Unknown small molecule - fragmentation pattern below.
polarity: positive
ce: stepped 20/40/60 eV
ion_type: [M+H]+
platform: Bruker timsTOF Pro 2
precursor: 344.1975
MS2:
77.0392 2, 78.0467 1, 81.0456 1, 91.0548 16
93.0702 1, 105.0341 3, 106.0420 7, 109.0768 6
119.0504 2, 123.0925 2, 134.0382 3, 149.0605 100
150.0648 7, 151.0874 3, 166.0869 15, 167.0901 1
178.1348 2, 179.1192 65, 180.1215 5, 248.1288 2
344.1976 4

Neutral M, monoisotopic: 343.1896
Formula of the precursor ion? C19H26N3O3+
Note: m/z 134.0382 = C8H6O2+
Anyone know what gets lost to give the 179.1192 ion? C9H11NO2
Which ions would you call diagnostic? 105.0341 = benzoyl
Elemental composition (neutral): C19H25N3O3
Groups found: amide; methoxy; benzene ring; pyrazole
2D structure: c1(OC)cc(C)ccc1C(=O)NC1CCCOC1c1cnn(CC)c1
